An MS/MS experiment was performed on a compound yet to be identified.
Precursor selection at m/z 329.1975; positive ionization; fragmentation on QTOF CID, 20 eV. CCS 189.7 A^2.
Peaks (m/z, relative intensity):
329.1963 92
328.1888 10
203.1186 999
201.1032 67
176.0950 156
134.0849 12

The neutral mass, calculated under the [M+H]+ assumption, is 329.1975 - 1.0073 = 328.1902 Da.
Of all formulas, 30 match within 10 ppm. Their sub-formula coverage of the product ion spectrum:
C9H26FN8O2P +0.6 ppm, 100%
C18H24N4O2 +0.9 ppm, 100%
C13H25ClN8 +3.5 ppm, 100%
C11H21FN10O +5.6 ppm, 100%
C11H29N4O5P +8.1 ppm, 95%
The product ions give C18H24N4O2 and C13H25ClN8 the same support; formula: C18H24N4O2 (+0.9 ppm, RDBE 9).
Fragment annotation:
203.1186 C12H15N2O+, loss of C6H10N2O
201.1032 C12H13N2O+, loss of C6H12N2O
176.0950 C10H12N2O+, loss of C8H13N2O
Substructure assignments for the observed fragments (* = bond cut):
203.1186 *C(C)Nc1ccc2c(c1)CCN2C(C)=O
201.1032 *C(C)Nc1ccc2c(c1)CCN2C(C)=O
176.0950 *Nc1ccc2c(c1)CCN2C(C)=O
It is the C18H24N4O2 compound drawn as CCCCc1noc(C(C)Nc2ccc3c(c2)CCN3C(C)=O)n1.
